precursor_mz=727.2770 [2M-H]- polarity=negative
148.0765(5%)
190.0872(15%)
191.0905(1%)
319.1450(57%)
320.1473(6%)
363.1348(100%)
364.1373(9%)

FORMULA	C21H20N2O4
FRAGMENTS	363.1348 C21H19N2O4-; 319.1450 C20H19N2O2-; 190.0872 C11H12NO2-
NAME	2-[2-(2-acetyl-1,2-dihydroisoquinolin-1-yl)acetamido]-2-phenylacetic acid
SMILES	CC(=O)N1C=Cc2ccccc2C1CC(=O)NC(C(=O)O)c1ccccc1
INSTRUMENT	Bruker timsTOF Pro 2
COLLISION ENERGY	20 eV
CCS	264.8
